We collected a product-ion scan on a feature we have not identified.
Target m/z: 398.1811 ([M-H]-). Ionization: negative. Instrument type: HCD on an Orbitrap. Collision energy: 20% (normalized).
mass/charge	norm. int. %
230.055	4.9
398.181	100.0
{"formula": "C18H24F3N5O2", "smiles": "O=C(Nc1cn(CC(F)(F)F)nc1C1CC1)N1CCC(N2CCCC2=O)CC1"}
